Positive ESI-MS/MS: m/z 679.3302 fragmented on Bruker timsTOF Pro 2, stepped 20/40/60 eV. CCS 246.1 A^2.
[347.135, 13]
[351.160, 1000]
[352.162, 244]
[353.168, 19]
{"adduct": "[2M+Na]+", "formula": "C18H21FN4O"}
